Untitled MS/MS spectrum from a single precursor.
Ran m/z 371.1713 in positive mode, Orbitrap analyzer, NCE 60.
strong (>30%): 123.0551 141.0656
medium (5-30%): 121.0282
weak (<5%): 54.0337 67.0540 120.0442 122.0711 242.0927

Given [M+H]+, one obtains M = 371.1713 - 1.0073 = 370.1640 Da.
Tolerance 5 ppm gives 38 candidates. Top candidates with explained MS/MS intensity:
C19H22N4O4 -0.2 ppm, 100%
C12H22N10O2S -2.1 ppm, 100%
C14H23ClN8O2 +2.1 ppm, 98%
C13H23N8O3P +2.6 ppm, 98%
C12H19FN10O3 +3.9 ppm, 100%
Result: C19H22N4O4 (-0.2 ppm, RDBE 11). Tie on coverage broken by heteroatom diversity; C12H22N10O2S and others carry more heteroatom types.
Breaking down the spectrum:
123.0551 C6H7N2O+, loss of C13H16N2O3
121.0282 C7H5O2+, loss of C12H18N4O2
Cleaved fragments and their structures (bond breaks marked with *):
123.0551 *C(=O)c1cc(C)n(C)n1
The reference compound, Cc1cc(C(=O)Nc2ccc(C(=O)N3CCC(C(=O)O)CC3)cc2)nn1C, has the formula C19H22N4O4.
